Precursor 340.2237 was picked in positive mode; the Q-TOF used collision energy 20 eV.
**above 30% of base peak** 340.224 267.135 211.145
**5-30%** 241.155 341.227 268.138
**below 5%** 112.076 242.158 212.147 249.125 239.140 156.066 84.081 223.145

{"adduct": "[M+H]+", "neutral_mass": "339.2158", "fragments": "267.135 C13H19N2O4+, 241.155 C12H21N2O3+, 211.145 C11H19N2O2+", "formula": "C17H29N3O4", "rdbe": "5", "smiles": "CC(C)CNC(=O)N1CCCC(C(=O)N2CCC(C(=O)O)CC2)C1", "name": "1-{1-[(2-methylpropyl)carbamoyl]piperidine-3-carbonyl}piperidine-4-carboxylic acid"}
